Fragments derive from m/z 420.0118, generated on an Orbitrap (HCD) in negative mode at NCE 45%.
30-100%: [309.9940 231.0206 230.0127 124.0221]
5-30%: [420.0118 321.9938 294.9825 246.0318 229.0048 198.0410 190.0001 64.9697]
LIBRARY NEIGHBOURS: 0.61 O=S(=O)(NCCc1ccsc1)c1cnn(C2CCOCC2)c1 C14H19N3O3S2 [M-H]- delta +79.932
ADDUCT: [M-H]-
FORMULA: C15H14F3N3O2S3
FRAGMENTS: 321.9938 C10H7F3N3O2S2-; 309.9940 C9H7F3N3O2S2-; 231.0206 C9H6F3N2S-; 229.0048 C9H4F3N2S-; 124.0221 C6H6NS-
NAME: 2-METHYL-N-[2-(THIOPHEN-2-YL)ETHYL]-5-[5-(TRIFLUOROMETHYL)-1H-PYRAZOL-3-YL]THIOPHENE-3-SULFONAMIDE
SMILES: Cc1sc(-c2cc(C(F)(F)F)[nH]n2)cc1S(=O)(=O)NCCc1cccs1
